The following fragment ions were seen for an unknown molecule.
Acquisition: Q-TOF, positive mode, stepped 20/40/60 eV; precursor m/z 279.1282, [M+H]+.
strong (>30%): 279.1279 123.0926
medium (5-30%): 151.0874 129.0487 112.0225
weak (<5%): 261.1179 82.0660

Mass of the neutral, [M+H]+ basis: 279.1282 - 1.0073 = 278.1209 Da
Taking C13H18N4OS from the 21 candidates at 10 ppm (+2.8 ppm error, RDBE 7).
Peak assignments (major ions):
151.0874 C8H11N2O+, loss of C5H8N2S
129.0487 C5H9N2S+, loss of C8H10N2O
123.0926 C7H11N2+, loss of C6H8N2OS
112.0225 C5H6NS+, loss of C8H13N3O
Rough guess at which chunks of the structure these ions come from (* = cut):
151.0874 *C(=O)Cc1c(C)nn(C)c1C
129.0487 *NCc1nc(C)cs1
123.0926 *Cc1c(C)nn(C)c1C
112.0225 *Cc1nc(C)cs1
Hence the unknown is Cc1csc(CNC(=O)Cc2c(C)nn(C)c2C)n1, corresponding to C13H18N4OS.
